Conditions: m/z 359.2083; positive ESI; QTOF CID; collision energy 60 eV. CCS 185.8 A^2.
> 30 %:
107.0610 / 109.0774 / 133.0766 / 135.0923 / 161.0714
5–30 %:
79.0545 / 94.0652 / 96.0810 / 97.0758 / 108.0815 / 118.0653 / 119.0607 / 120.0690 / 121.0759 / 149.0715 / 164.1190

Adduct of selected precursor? [M+H]+. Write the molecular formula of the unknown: C19H26N4O3. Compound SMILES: Cc1c(C2C(C(=O)NCC3=CCCOC3)CC(=O)N2C2CC2)cnn1C.
